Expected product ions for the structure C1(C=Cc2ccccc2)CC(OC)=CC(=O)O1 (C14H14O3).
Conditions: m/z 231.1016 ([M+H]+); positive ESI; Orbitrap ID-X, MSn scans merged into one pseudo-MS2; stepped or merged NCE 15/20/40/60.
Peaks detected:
63.023 15 C5H3+
65.039 15 C5H5+
89.039 21 C7H5+
91.054 7 C7H7+
115.054 100 C9H7+
128.062 11 C10H8+
129.070 6 C10H9+
141.070 10 C11H9+
152.062 43 C12H8+
153.070 48 C12H9+
155.086 26 C12H11+
169.065 8 C12H9O+
170.073 16 C12H10O+
181.065 19 C13H9O+
185.096 53 C13H13O+
